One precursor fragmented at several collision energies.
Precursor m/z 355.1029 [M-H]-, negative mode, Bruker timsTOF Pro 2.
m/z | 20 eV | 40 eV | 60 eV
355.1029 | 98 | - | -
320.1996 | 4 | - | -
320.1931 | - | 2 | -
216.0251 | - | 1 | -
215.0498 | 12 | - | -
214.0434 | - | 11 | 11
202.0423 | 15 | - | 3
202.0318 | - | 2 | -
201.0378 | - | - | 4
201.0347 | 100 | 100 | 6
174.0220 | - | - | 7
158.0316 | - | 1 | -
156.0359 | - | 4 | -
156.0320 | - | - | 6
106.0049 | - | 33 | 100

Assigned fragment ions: 214.0434 C11H8N3S-; 202.0423 C10H5FN3O-; 106.0049 C4N3O-. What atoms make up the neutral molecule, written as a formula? C18H17FN4OS. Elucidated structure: CN(C)C(CNc1oc(-c2ccccc2F)nc1C#N)c1cccs1.
